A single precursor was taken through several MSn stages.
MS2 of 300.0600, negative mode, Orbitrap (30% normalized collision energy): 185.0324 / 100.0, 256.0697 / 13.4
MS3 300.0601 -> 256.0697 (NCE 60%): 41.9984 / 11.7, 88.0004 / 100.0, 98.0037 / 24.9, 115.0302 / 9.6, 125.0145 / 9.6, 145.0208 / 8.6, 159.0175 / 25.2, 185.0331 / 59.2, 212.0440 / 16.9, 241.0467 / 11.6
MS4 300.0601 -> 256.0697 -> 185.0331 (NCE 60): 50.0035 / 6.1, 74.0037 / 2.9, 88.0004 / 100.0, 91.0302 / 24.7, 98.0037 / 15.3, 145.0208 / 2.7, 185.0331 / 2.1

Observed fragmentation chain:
C12H9F3N3O3- -(CO2)-> C11H9F3N3O- -(C3H5NO)-> C8H4F3N2-
Adduct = [M-H]-
Formula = C12H10F3N3O3
Smiles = c1(C(F)(F)F)cn2ccc(C(=O)NC(C)C(=O)O)cc2n1
